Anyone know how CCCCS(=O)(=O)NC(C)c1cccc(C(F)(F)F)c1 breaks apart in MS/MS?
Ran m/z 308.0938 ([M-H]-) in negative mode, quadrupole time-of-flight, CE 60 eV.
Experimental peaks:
strong (>30%): 63.962 145.027
medium (5-30%): 64.971 77.965
weak (<5%): 79.984 152.031
